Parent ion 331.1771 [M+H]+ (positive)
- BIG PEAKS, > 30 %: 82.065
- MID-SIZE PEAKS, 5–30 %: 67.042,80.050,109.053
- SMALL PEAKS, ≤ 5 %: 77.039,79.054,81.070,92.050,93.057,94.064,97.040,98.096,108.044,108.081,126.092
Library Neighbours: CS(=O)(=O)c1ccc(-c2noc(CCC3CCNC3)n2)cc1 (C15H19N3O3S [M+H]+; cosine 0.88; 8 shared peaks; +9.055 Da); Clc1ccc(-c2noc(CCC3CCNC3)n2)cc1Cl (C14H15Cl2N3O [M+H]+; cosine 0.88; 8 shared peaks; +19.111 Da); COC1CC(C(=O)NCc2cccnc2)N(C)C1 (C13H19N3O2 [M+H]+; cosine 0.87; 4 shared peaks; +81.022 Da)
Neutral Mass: 330.1692
Formula: C17H22N4O3
Diagnostic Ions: 77.039 = phenyl
Smiles: O=C(CCC1CCNC1)Nc1ccc(OCc2nc(C)no2)cc1
Name: N-{4-[(3-methyl-1,2,4-oxadiazol-5-yl)methoxy]phenyl}-3-(pyrrolidin-3-yl)propanamide
Instrument: Bruker timsTOF Pro 2
Collision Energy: 60 eV
Ccs: 179.4
